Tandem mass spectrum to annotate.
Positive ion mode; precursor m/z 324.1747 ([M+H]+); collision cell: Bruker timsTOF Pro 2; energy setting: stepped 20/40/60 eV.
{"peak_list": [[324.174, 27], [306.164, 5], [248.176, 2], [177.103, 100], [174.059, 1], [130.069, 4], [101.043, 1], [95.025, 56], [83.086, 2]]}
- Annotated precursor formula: C16H26N3O2S+
- Which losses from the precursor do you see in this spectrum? H2O (water) to 306.164
- Candidate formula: C16H25N3O2S
- Structure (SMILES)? CC1CN(C(=O)c2cnn(CC3CCCC3)c2)CCS(=O)C1
